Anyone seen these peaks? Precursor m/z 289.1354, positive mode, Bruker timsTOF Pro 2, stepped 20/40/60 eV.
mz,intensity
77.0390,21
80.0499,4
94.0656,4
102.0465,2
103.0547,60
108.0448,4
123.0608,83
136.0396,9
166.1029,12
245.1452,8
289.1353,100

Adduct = [M+H]+
Formula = C16H17FN2O2
Smiles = CN(CCc1ccc(F)cc1)Cc1ncccc1C(=O)O
